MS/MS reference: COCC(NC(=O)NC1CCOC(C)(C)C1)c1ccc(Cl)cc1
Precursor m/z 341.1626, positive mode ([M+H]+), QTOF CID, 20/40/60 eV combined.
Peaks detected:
Large, 30-100% at m/z 169.042.
Medium, 5-30% at m/z 74.061, 91.055, 95.086, 102.047, 105.070, 134.073, 137.016, 139.031, 186.068, 229.074.
Collision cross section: 269.8
